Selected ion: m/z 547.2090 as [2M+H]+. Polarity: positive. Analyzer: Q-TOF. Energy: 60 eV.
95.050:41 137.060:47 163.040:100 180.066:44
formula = C15H15NO4
name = N-[2-(furan-2-yl)ethyl]-2,3-dihydro-1,4-benzodioxine-6-carboxamide
smiles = O=C(NCCc1ccco1)c1ccc2c(c1)OCCO2
